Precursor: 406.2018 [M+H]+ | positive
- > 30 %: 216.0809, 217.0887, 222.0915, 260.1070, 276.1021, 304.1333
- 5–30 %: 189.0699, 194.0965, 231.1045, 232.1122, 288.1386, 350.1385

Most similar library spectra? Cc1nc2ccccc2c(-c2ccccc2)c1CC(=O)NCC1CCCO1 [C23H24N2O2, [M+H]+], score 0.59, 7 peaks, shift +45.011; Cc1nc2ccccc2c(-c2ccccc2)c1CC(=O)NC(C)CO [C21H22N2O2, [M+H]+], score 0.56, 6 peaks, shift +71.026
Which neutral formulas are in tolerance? C25H27NO4 (+1.3 ppm), C14H30ClF2N5O4 (-2.3 ppm), C12H33Cl2N9S (-2.8 ppm); 46 CHNOPSFCl formulas within 5 ppm
Formula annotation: C25H27NO4
Compound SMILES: Cc1nc2ccccc2c(-c2ccc3c(c2)CCCO3)c1C(OC(C)(C)C)C(=O)O
Instrument: Orbitrap ID-X, MSn scans merged into one pseudo-MS2
CE: NCE 20/40/45/60 merged
